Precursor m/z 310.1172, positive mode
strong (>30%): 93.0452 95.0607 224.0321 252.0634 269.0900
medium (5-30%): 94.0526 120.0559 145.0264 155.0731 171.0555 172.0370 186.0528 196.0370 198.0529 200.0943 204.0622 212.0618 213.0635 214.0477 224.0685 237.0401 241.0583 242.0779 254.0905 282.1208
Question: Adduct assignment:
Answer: [M+H]+
Question: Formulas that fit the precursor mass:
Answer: C10H12FN9O2 (+0.4 ppm), C13H19F3NO2P (-2.0 ppm), C15H14F3N3O (+3.3 ppm), C11H21FN3O2PS (+7.5 ppm); 40 CHNOPSFCl formulas within 10 ppm
Question: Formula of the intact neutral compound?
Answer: C15H14F3N3O
Question: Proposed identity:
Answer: N-ethyl-2-methyl-N-[4-(trifluoromethyl)phenyl]pyrimidine-4-carboxamide
Question: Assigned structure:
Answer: CCN(C(=O)c1ccnc(C)n1)c1ccc(C(F)(F)F)cc1
Question: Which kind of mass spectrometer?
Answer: Bruker timsTOF Pro 2
Question: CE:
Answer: 40 eV
Question: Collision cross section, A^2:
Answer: 170.1
